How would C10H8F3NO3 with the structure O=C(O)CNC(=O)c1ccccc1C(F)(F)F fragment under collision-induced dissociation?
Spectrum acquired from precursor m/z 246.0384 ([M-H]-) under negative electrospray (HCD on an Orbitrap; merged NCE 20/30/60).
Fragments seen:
- 41.9981: 14 "CNO-"
- 65.9981: 13 "C3NO-"
- 68.9953: 13 "CF3-"
- 114.0346: 4 "C8H4N-"
- 134.0407: 12
- 142.0294: 5 "C9H4NO-"
- 145.0265: 76 "C7H4F3-"
- 162.0354: 100 "C9H5FNO-"
- 182.0415: 47 "C9H6F2NO-"
- 189.0163: 4
- 202.0477: 3 "C9H7F3NO-"
- 246.0374: 49 "C10H7F3NO3-"
